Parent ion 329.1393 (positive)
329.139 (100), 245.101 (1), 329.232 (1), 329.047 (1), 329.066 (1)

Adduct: [M+H]+
Neutral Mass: 328.1324
Formula: C20H16N4O
Instrument: Orbitrap ID-X
Collision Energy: 20% (normalized)
